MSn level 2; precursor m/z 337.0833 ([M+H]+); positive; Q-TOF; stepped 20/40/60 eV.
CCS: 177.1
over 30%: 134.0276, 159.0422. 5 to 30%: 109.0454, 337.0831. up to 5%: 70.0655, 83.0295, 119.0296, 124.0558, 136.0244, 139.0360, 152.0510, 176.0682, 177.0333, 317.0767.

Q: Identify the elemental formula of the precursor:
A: C13H16F3N2O3S+
Q: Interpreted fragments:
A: 159.0422 C8H6F3+, 134.0276 C4H8NO2S+, 109.0454 C7H6F+, 70.0655 C4H8N+
Q: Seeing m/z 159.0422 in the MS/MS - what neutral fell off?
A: C5H10N2O3S
Q: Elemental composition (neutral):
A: C13H15F3N2O3S
Q: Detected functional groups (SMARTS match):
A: amide; sulfonamide; benzene ring; trifluoromethyl
Q: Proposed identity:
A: 2-(1,1-dioxo-1lambda6,2-thiazolidin-2-yl)-N-{[4-(trifluoromethyl)phenyl]methyl}acetamide
Q: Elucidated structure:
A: O=C(CN1CCCS1(=O)=O)NCc1ccc(C(F)(F)F)cc1
